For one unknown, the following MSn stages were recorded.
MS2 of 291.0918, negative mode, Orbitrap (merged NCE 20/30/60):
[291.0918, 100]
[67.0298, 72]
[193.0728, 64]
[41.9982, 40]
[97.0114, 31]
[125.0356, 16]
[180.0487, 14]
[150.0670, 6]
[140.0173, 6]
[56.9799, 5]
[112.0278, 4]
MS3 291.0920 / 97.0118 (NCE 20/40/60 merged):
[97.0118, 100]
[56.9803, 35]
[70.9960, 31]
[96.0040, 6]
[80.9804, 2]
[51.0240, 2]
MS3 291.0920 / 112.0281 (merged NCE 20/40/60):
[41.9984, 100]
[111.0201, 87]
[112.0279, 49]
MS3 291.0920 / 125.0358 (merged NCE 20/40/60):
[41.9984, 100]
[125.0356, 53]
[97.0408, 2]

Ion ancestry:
C13H15N4O2S-, minus C8H10N4O2 gives C5H5S-
C13H15N4O2S-, minus C9H11N2S gives C4H4N2O2-
C13H15N4O2S-, minus C8H10N2S gives C5H5N2O2-
- How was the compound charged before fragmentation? [M-H]-
- Which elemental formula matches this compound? C13H16N4O2S
- Elucidated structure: Cc1csc(C(=O)NC(C)(Cn2cccn2)C(N)=O)c1
